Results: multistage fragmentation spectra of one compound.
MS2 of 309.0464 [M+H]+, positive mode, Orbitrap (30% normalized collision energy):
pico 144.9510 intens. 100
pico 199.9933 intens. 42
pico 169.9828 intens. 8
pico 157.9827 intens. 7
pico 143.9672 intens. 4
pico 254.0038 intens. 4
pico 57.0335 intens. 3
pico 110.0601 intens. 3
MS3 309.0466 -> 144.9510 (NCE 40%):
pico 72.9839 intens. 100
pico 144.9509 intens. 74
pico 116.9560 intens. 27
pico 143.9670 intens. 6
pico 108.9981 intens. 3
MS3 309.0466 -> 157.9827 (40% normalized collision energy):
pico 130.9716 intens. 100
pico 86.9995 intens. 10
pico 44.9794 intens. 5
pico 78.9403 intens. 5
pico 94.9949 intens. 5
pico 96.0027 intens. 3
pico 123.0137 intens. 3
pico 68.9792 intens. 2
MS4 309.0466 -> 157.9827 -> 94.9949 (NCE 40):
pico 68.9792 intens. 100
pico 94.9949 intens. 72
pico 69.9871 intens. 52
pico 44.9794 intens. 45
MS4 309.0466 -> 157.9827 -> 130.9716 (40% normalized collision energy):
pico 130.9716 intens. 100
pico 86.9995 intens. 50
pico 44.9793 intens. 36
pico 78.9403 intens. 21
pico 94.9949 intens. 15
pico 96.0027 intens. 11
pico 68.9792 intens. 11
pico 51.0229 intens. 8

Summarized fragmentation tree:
C14H14ClN2O2S+ -(C9H12N2O)-> C5H2ClOS+
C14H14ClN2O2S+ -(C8H9NO2)-> C6H5ClNS+ -(CH2ClN)-> C5H3S+
C14H14ClN2O2S+ -(C8H9NO2)-> C6H5ClNS+ -(CHN)-> C5H4ClS+
{"formula": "C14H13ClN2O2S", "smiles": "Cc1cc(OC2CN(C(=O)c3ccc(Cl)s3)C2)ccn1"}
